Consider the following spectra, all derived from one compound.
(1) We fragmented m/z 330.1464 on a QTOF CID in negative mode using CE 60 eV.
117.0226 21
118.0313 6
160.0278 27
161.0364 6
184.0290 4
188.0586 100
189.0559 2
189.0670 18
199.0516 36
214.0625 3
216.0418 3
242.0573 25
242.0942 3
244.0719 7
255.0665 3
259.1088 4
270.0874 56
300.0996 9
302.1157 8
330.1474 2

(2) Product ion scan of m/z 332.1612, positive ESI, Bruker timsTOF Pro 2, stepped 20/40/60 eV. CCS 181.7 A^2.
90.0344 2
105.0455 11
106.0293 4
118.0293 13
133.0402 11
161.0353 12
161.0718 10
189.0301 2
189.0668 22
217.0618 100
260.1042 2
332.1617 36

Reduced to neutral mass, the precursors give 331.1537 from 330.1464 as [M-H]-; 331.1539 from 332.1612 as [M+H]+.
{"formula": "C17H21N3O4", "fragments": "from the [M-H]- precursor, 270.0874 C14H12N3O3-; 242.0573 C12H8N3O3-; 199.0516 C11H7N2O2-; 188.0586 C10H8N2O2-; 160.0278 C8H4N2O2-", "name": "3-ethyl-7-(3-ethylmorpholine-4-carbonyl)-1,2,3,4-tetrahydroquinazoline-2,4-dione", "smiles": "CCC1COCCN1C(=O)c1ccc2c(=O)n(CC)c(=O)[nH]c2c1"}
